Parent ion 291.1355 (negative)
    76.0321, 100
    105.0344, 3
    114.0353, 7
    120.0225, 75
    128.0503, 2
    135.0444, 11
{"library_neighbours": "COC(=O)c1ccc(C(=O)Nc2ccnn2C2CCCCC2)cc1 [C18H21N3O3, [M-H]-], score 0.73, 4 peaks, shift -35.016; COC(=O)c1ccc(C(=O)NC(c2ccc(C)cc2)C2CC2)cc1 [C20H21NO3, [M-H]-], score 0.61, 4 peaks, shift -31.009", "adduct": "[M-H]-", "formula": "C15H20N2O4", "smiles": "c1cc(C(=O)OC)ccc1C(=O)NC(C)C(=O)NCCC", "instrument": "Bruker timsTOF Pro 2", "collision_energy": "60 eV", "ccs": "176.0"}
